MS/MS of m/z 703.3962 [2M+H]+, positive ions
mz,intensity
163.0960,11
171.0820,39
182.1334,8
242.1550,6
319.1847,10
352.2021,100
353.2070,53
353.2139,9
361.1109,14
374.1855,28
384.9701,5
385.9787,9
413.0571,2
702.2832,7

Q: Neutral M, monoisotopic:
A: 351.1947
Q: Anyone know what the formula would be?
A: C21H25N3O2
Q: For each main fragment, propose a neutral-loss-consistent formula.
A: 352.2021 C21H26N3O2+; 242.1550 C16H20NO+; 171.0820 C12H11O+
Q: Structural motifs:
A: amide; benzene ring
Q: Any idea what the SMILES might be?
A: CC(C)C(NC(=O)C1CC12CCc1ccccc12)c1nc(C2CC2)no1
Q: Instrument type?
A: Bruker timsTOF Pro 2
Q: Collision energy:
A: 40 eV
Q: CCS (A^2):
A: 255.9
